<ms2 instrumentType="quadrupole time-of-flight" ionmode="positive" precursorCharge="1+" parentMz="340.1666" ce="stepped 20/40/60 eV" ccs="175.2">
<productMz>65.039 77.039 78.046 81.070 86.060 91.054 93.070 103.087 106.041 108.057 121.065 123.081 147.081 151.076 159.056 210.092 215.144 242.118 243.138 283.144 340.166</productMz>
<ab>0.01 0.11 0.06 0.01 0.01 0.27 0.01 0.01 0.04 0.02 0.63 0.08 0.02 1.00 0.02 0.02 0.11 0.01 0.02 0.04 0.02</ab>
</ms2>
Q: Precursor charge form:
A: [M+H]+
Q: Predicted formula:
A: C19H21N3O3
Q: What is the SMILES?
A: COc1ccc(OC)c(CN(C)C(=O)c2nc(C)n3ccccc23)c1
